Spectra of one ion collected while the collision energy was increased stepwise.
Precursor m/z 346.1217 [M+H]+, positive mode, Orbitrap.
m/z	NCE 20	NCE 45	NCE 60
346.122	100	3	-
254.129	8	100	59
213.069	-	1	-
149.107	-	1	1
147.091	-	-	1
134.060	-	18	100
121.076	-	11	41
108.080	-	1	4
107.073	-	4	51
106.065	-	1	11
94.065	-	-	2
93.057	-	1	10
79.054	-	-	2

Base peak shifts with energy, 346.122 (C17H20N3O3S+) first, then 134.060 (C8H8NO+) at the top of the ramp.
1. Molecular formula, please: C17H19N3O3S
2. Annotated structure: Cc1ccc(CC(=O)Nc2cccc(N3CCCS3(=O)=O)c2)cn1
